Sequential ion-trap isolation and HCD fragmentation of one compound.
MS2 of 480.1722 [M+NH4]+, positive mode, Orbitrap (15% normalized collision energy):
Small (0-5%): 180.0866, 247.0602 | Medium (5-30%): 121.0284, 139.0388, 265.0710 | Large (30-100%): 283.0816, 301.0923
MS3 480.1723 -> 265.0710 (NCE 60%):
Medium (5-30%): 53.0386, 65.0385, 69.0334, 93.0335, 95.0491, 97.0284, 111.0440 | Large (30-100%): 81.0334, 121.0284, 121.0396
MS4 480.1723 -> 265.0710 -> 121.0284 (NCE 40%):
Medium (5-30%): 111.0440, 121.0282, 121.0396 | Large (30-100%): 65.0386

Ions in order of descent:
C19H30NO13+ -(C6H17NO7)-> C13H13O6+ -(C6H8O4)-> C7H5O2+
{"formula": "C19H26O13", "smiles": "O1C(COC(=O)c2ccc(O)cc2)C(O)C(O)C(O)C1OC1(CO)OC(CO)C(O)C1O", "main_family": "Bignoniaceae"}
